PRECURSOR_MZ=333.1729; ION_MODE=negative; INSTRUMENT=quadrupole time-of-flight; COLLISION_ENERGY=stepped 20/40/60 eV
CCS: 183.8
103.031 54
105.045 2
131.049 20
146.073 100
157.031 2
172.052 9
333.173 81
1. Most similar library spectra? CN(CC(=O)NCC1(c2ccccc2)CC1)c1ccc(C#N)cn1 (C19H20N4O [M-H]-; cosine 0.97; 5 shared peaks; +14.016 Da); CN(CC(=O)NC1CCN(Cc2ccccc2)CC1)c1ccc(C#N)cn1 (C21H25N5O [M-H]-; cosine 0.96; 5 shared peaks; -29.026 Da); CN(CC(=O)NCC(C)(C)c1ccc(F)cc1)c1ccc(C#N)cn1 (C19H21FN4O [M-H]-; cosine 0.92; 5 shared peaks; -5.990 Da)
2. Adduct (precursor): [M-H]-
3. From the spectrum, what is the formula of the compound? C20H22N4O
4. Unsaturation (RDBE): 12
5. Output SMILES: C(=O)(CN(C)c1ccc(C#N)cn1)NCC1(c2ccccc2)CCC1
